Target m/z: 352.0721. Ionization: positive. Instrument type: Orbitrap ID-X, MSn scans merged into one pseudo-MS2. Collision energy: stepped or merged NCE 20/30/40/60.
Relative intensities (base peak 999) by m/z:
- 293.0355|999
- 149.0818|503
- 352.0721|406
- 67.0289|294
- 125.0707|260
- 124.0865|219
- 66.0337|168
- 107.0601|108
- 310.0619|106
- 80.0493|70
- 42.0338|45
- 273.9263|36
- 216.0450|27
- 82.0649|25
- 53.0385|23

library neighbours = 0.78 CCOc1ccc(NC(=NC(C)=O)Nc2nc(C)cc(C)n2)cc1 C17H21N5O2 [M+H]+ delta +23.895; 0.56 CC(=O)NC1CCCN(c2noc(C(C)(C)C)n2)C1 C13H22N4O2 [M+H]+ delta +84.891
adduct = [M+H]+
candidate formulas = C15H15Cl2N5O (-1.5 ppm), C8H14ClF4N7S (-2.2 ppm), C18H13ClF3NO (+3.0 ppm); 59 CHNOPSFCl formulas within 5 ppm
formula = C15H15Cl2N5O
fragments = 310.0619 C13H14Cl2N5+, 293.0355 C13H11Cl2N4+, 149.0818 C7H9N4+, 124.0865 C6H10N3+, 107.0601 C6H7N2+, 67.0289 C3H3N2+, 42.0338 C2H4N+
smiles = CC(=O)N=C(Nc1nc(C)cc(C)n1)Nc1ccc(Cl)cc1Cl
